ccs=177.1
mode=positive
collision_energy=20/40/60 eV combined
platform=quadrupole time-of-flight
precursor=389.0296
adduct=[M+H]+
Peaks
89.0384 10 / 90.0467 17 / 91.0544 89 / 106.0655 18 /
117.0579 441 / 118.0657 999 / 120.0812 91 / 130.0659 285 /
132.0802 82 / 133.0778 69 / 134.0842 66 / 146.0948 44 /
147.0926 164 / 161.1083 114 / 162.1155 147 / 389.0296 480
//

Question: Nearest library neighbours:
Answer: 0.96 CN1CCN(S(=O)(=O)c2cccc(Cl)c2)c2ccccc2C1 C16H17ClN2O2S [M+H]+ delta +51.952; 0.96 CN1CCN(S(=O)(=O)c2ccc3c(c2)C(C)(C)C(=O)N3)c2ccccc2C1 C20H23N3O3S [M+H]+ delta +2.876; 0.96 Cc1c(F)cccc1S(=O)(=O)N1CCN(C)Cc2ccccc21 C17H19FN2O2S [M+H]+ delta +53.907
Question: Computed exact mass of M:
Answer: 388.0215
Question: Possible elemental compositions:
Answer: C13H9F5O8 (+1.5 ppm), C16H15Cl2FN2O2S (+2.0 ppm), C15H9F4N2O4P (-3.3 ppm); 234 CHNOPSFCl formulas within 10 ppm
Question: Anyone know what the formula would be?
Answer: C16H15Cl2FN2O2S
Question: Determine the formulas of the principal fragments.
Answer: 162.1155 C10H14N2+, 146.0948 C10H12N+, 134.0842 C8H10N2+, 132.0802 C9H10N+, 120.0812 C8H10N+, 91.0544 C7H7+
Question: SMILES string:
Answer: CN1CCN(S(=O)(=O)c2ccc(Cl)c(F)c2Cl)c2ccccc2C1
